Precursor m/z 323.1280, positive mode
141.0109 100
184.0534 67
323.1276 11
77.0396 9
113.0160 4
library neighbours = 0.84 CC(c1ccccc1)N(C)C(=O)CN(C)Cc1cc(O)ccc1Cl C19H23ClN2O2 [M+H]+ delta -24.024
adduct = [M+H]+
neutral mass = 322.1197
candidate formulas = C10H22ClF3N4S (+0.4 ppm), C15H19ClN4O2 (+3.3 ppm), C11H21F3O7 (-10.0 ppm); 59 CHNOPSFCl formulas within 10 ppm
formula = C15H19ClN4O2
rdbe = 8
smiles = N(C)(Cc1cc(O)ccc1Cl)Cc1nnc2n1CCOCC2
instrument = Bruker timsTOF Pro 2
collision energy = stepped 20/40/60 eV
ccs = 167.5
